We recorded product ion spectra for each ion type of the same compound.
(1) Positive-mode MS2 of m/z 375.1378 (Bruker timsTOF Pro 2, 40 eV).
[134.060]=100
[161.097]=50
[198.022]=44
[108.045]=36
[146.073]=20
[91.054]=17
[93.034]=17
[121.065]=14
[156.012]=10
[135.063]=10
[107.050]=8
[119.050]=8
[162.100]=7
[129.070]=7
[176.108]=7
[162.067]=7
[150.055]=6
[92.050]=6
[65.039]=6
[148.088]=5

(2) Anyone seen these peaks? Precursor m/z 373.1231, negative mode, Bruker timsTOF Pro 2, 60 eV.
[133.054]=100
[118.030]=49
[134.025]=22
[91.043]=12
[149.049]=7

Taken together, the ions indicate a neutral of 374.1305 from 375.1378 as [M+H]+; 374.1304 from 373.1231 as [M-H]-.
FORMULA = C19H22N2O4S
FRAGMENTS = from the [M-H]- precursor, 133.054 C8H7NO-; 118.030 C7H4NO-; 91.043 C6H5N-
SMILES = N1(S(=O)(=O)c2ccc(NC(C)=O)cc2)CCC(c2ccc(OC)cc2)C1
